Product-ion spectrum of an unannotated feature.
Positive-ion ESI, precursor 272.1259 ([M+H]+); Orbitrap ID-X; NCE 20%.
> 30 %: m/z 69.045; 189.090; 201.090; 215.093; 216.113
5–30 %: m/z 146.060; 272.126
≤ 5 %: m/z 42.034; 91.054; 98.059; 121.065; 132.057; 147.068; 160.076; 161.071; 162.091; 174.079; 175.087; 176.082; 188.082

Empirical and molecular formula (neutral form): C12H13N7O. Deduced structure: COc1ccccc1-c1cn(Cc2nnnn2C)nn1.
